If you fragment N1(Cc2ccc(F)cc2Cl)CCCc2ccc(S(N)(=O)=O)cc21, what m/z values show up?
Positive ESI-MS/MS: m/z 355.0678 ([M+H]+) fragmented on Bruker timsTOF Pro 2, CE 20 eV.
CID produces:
strong (>30%): 143.006 [C7H5ClF+]
medium (5-30%): 211.054 [C9H11N2O2S+] 275.088 355.069 [C16H17ClFN2O2S+]
weak (<5%): 274.080 [C16H14ClFN+]
Collision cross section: 175.1
